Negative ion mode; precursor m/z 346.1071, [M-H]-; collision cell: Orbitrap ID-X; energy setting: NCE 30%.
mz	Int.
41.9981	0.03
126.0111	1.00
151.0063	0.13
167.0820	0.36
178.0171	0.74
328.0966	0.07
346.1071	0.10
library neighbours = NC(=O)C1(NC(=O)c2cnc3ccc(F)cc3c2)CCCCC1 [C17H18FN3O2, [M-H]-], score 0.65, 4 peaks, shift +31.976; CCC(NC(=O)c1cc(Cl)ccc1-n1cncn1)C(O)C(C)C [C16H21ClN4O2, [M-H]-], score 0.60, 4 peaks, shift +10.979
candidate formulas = C16H18ClN5O2 (-1.5 ppm), C9H17F4N7OS (-2.2 ppm), C15H22ClNO6 (+2.3 ppm), C17H13N7O2 (+3.8 ppm), C13H19ClFN5O3 (-4.8 ppm); 41 CHNOPSFCl formulas within 5 ppm
formula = C16H18ClN5O2
fragments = 328.0966 C16H15ClN5O-, 178.0171 C8H5ClN3-, 167.0820 C8H11N2O2-
neutral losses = H2O (water) to 328.0966
smiles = NC(=O)C1(NC(=O)c2cnn(-c3ccc(Cl)cc3)n2)CCCCC1
